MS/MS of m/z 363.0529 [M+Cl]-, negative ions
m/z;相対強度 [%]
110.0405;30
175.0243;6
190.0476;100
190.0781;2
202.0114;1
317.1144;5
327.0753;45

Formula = C15H12F4N2O2
Fragments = 327.0753 C15H11F4N2O2-, 110.0405 C6H5FN-
Groups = methoxy; urea; benzene ring; trifluoromethyl; aryl fluoride
Smiles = COc1ccc(C(F)(F)F)cc1NC(=O)Nc1ccccc1F
Instrument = Orbitrap ID-X
Collision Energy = 20% (normalized)
